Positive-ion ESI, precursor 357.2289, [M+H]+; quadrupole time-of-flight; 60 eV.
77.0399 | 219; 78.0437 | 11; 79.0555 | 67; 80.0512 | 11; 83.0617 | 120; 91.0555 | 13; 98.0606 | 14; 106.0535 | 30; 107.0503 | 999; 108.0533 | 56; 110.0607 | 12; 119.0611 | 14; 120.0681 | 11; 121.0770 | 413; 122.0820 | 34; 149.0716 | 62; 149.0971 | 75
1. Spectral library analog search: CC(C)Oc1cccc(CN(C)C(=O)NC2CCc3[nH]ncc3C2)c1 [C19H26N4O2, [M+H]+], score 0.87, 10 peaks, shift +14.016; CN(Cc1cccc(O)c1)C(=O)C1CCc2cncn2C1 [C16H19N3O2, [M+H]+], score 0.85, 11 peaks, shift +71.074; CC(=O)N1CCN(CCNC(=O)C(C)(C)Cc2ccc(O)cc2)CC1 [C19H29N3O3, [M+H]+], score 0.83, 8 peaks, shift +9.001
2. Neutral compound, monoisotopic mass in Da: 356.2212
3. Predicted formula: C20H28N4O2
4. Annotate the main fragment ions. 149.0971 C10H13O+, 121.0770 C7H9N2+, 107.0503 C7H7O+, 83.0617 C4H7N2+, 77.0399 C6H5+
5. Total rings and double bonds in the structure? 9
6. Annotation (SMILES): CC(C)Oc1cccc(CNCC2CC(=O)N(C)C2c2nccn2C)c1
